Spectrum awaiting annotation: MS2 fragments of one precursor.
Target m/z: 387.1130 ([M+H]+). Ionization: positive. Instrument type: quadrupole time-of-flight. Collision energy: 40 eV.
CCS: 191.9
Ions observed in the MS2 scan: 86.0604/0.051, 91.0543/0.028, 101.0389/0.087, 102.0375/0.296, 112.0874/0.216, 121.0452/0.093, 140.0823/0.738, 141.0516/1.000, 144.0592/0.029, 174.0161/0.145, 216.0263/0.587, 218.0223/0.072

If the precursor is [M+H]+, then M = 387.1130 - 1.0073 = 386.1057 Da.
162 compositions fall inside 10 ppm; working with C16H20F2N4OS2 (+2.8 ppm; RDBE 8).
Fragment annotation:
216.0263 C7H10N3OS2+, loss of C9H11F2N
121.0452 C8H6F+, loss of C8H15FN4OS2
102.0375 C4H8NS+, loss of C12H13F2N3OS
101.0389 C8H5+, loss of C8H16F2N4OS2
86.0604 C4H8NO+, loss of C12H13F2N3S2
Structure: CCCNc1nnc(SCC(=O)N(C)C(C)c2ccc(F)c(F)c2)s1 (C16H20F2N4OS2).
